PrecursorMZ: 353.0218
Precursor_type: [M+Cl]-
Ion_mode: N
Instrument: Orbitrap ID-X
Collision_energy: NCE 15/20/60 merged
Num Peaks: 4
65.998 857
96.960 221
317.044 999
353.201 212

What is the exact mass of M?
318.0520
Neutral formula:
C14H11ClN4O3
Which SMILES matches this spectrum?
COc1cc(C(=O)Nc2cnn(-c3ccccc3Cl)c2)on1
